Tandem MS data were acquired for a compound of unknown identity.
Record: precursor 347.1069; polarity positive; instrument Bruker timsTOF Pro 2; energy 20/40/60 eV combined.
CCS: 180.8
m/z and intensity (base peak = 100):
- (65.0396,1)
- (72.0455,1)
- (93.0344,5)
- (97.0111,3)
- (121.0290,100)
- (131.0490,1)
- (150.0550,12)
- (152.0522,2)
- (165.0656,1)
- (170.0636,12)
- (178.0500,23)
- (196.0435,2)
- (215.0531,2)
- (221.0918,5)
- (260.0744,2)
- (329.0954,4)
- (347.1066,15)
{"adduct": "[M+H]+", "formula": "C17H18N2O4S", "smiles": "C1(c2ccsc2)CN(C(=O)c2ccccc2OCC(N)=O)CCO1"}
